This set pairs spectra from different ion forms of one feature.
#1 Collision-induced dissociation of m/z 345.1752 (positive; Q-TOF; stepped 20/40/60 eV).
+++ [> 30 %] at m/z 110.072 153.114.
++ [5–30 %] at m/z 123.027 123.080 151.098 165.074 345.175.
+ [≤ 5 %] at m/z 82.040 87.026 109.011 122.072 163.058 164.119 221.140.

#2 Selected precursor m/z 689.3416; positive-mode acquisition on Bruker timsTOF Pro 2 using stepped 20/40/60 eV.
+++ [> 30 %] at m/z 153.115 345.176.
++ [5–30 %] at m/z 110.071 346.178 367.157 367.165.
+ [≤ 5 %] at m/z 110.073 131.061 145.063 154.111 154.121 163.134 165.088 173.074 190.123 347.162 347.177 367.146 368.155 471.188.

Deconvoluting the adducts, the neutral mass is 344.1679 from 345.1752 as [M+H]+, 344.1672 from 689.3416 as [2M+H]+.
formula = C18H24N4OS
fragments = from the [M+H]+ precursor, 165.074 C10H13S+; 153.114 C7H13N4+; 151.098 C7H11N4+; 123.027 C7H7S+; 110.072 C5H8N3+
smiles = CC(C)C(Sc1ccccc1)C(=O)N(C)Cc1nnc2n1CCC2
name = N,3-dimethyl-2-(phenylsulfanyl)-N-({5H,6H,7H-pyrrolo[2,1-c][1,2,4]triazol-3-yl}methyl)butanamide
